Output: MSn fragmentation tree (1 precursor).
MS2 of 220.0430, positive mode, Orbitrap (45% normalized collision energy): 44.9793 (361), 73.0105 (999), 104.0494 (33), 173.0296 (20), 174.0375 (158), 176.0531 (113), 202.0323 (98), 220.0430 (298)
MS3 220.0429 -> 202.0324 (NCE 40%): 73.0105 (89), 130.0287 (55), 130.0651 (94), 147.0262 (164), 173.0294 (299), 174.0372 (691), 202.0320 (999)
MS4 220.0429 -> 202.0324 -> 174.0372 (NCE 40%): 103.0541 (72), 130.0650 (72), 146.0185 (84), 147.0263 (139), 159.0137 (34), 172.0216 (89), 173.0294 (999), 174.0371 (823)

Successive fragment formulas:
C11H10NO2S+ -(H2O)-> C11H8NOS+ -(CO)-> C10H8NS+
- Which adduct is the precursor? [M+H]+
- What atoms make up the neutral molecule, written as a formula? C11H9NO2S
- SMILES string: Cc1cnc(-c2cccc(C(=O)O)c2)s1
